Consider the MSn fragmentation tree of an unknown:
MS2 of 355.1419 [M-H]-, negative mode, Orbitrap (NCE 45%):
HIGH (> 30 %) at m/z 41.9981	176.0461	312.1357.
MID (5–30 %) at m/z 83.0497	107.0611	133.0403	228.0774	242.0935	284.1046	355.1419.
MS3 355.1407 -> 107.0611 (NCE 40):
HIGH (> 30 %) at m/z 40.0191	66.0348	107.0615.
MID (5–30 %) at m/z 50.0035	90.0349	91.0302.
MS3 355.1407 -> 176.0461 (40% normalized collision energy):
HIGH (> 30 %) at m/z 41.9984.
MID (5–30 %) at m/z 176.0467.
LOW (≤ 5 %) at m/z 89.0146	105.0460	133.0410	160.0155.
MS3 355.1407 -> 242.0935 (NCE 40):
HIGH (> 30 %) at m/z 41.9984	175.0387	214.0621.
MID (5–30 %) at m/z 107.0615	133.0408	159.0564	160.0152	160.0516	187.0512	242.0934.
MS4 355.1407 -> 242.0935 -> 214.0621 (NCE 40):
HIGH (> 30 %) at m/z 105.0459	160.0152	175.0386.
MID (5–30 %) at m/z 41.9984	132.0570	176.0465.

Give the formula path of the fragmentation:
C18H19N4O4- -(C10H13NO2)-> C8H6N3O2-
Molecular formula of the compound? C18H20N4O4
2D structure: Cc1cc(C(=O)NC2C3CCOC3C23CCC3)nc2[nH]c(=O)[nH]c(=O)c12
